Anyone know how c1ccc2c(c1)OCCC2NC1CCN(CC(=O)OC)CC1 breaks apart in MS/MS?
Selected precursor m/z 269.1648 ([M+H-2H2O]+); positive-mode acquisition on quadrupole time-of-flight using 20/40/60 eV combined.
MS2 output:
269.166 62 C17H21N2O+
148.077 3 C9H10NO+
122.097 100 C8H12N+
120.081 3 C8H10N+
107.073 98 C7H9N+
106.066 51 C7H8N+
105.071 20 C8H9+
103.055 5 C8H7+
79.055 7 C6H7+
77.039 10 C6H5+
CCS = 165.5
